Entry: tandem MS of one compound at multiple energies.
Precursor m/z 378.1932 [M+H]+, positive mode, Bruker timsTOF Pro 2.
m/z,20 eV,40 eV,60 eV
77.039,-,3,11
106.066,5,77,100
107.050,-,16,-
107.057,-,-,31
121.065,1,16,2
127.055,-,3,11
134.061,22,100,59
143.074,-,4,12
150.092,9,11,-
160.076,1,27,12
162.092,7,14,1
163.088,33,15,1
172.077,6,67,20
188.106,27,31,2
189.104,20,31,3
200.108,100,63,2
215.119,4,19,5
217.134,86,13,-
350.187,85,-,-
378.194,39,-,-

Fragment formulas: 215.119 C13H15N2O+, 189.104 C11H13N2O+, 172.077 C11H10NO+, 163.088 C9H11N2O+, 162.092 C10H12NO+, 160.076 C10H10NO+, 134.061 C8H8NO+, 121.065 C8H9O+
Formula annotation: C21H23N5O2
SMILES: CCOc1ccc(-c2cn(C3CN(C(=O)CCc4cccnc4)C3)nn2)cc1
